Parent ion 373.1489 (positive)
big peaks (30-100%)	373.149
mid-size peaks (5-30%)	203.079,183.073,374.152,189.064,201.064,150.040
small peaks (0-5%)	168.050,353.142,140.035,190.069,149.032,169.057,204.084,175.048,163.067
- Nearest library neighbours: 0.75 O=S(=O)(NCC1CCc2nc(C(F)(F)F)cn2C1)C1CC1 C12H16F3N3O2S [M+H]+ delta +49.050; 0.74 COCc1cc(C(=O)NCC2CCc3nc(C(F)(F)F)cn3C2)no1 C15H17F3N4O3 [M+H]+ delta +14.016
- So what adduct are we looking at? [M+H]+
- What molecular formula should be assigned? C16H19F3N4O3
- Fragmentation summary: 353.142 C16H19F2N4O3+, 203.079 C9H10F3N2+, 201.064 C9H8F3N2+, 189.064 C8H8F3N2+, 183.073 C9H9F2N2+, 168.050 C8H6F2N2+, 150.040 C5H5F3N2+, 140.035 C6H6NO3+
- Any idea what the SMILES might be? COCc1cc(C(=O)N(C)CC2CCc3nc(C(F)(F)F)cn3C2)no1
- Which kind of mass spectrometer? Bruker timsTOF Pro 2
- Collision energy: 20/40/60 eV combined
- CCS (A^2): 177.4
